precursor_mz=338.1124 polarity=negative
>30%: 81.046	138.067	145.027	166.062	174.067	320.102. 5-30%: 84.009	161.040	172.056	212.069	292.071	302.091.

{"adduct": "[M-H]-", "neutral_mass": "339.1195", "formula": "C16H16F3N3O2", "fragments": "320.102 C16H13F3N3O-; 292.071 C14H9F3N3O-; 174.067 C9H8N3O-; 166.062 C7H8N3O2-; 145.027 C7H4F3-; 138.067 C6H8N3O-; 84.009 C3H2NO2-; 81.046 C4H5N2-", "neutral_losses": "H2O (water) to 320.102", "smiles": "Cc1cc(C(=O)N2CC(O)CC2c2ccccc2C(F)(F)F)[nH]n1", "instrument": "Bruker timsTOF Pro 2", "collision_energy": "40 eV", "ccs": "175.6"}
